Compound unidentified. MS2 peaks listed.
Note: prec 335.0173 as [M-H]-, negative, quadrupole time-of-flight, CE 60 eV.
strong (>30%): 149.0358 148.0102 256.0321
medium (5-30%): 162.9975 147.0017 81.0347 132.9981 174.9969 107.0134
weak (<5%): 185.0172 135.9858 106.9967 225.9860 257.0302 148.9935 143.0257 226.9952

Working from [M-H]-: M = 335.0173 + 1.0073 = 336.0246 Da.
120 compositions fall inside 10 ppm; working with C14H12N2O4S2 (+2.2 ppm; RDBE 10).
The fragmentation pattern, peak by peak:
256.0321 C13H8N2O2S-, loss of CH3O2S
174.9969 C8H3N2OS-, loss of C6H8O3S
148.0102 C7H4N2S-, loss of C7H7O4S
147.0017 C7H3N2S-, loss of C7H8O4S
81.0347 C5H5O-, loss of C9H6N2O3S2
Structural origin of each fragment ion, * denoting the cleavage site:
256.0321 *c1ccc2nc(NC(=O)c3ccc(C)o3)sc2c1
174.9969 *C(=O)Nc1nc2ccc(*)cc2s1
148.0102 *Nc1nc2ccc(*)cc2s1
147.0017 *Nc1nc2ccc(*)cc2s1
The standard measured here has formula C14H12N2O4S2 and structure Cc1ccc(C(=O)Nc2nc3ccc(S(C)(=O)=O)cc3s2)o1.
